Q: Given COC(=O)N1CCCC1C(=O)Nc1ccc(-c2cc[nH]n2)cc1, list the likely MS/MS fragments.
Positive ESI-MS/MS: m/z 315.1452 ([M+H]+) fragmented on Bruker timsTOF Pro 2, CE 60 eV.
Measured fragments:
strong (>30%): 82.0655 84.0807 128.0710
medium (5-30%): 116.0496 131.0607 133.0769 143.0611 144.0682 158.0720 160.0878 186.0664 196.0868
weak (<5%): 70.0652 80.0497 85.0652 115.0542 117.0578 130.0664 132.0445 159.0552
